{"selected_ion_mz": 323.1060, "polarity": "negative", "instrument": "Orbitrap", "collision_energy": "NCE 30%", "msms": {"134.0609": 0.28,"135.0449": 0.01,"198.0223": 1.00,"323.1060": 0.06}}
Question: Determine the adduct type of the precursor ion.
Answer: [M-H]-
Question: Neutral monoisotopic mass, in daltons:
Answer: 324.1144
Question: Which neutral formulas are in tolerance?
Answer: C15H20N2O4S (-3.4 ppm), C13H14F2N6O2 (-4.2 ppm), C15H26ClFS2 (-4.9 ppm); 31 CHNOPSFCl formulas within 5 ppm
Question: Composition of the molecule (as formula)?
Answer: C15H20N2O4S
Question: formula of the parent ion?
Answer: C15H19N2O4S-
Question: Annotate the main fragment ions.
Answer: 198.0223 C8H8NO3S-
Question: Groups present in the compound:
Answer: ketone; sulfonamide; urea; benzene ring
Question: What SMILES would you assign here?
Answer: CC(=O)c1ccc(S(=O)(=O)NC(=O)NC2CCCCC2)cc1
Question: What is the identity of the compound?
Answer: acetohexamide
